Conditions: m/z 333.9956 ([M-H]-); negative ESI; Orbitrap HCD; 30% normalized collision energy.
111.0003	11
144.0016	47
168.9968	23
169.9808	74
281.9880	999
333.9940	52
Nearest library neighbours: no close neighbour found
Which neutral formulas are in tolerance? C15H8Cl2FN3O (+0.1 ppm), C11H3F2N7O2S (-2.5 ppm), C13H3F6NO3 (+3.5 ppm), C10H10NO10P (-4.0 ppm), C12H12F2NO2PS2 (+4.1 ppm); 47 CHNOPSFCl formulas within 5 ppm
Determine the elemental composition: C15H8Cl2FN3O
Fragment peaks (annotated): 144.0016 C6H4ClFN-
Which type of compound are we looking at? Phenylhydrazines
Structure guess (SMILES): N#CC(=NNc1ccc(F)c(Cl)c1)C(=O)c1ccc(Cl)cc1
Assigned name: SC99
